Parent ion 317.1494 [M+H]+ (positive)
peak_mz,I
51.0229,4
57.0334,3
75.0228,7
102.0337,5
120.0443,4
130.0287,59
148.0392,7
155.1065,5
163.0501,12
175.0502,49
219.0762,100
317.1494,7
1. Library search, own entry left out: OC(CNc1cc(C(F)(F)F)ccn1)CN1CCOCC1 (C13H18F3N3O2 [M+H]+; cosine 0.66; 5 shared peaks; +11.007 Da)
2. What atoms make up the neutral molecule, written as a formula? C17H20N2O4
3. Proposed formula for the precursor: C17H21N2O4+
4. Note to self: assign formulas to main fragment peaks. 219.0762 C11H11N2O3+, 175.0502 C9H7N2O2+, 163.0501 C8H7N2O2+
5. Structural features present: benzene ring
6. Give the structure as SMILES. O=c1[nH]n(CC2COC3(CCCCC3)O2)c(=O)c2ccccc12
7. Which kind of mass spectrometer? Orbitrap ID-X, MSn scans merged into one pseudo-MS2
8. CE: NCE 15/20/40/60 merged
